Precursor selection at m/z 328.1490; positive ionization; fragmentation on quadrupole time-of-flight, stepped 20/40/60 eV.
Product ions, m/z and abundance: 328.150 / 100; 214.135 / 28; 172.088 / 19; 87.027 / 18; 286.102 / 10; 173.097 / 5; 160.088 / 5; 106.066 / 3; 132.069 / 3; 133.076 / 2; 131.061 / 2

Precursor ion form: [M+H]+. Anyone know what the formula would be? C18H21N3OS. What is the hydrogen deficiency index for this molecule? 10. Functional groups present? amide, thioether, benzene ring, pyrazole. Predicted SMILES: O=C(Nc1cc(CC2CC2)nn1-c1ccccc1)C1CCCS1.
